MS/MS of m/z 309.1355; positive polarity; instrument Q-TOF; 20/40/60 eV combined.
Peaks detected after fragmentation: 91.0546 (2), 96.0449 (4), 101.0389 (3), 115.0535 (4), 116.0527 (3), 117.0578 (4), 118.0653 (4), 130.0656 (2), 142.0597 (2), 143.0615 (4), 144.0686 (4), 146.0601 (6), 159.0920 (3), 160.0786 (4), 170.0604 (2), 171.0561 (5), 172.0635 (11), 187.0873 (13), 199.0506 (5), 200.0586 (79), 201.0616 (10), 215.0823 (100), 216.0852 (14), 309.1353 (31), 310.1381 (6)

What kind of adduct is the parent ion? [M+H]+
Identify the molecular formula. C17H16N4O2
Best-matching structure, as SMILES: c1cccc(OC)c1-c1nn(C)cc1C(=O)Nc1ccncc1
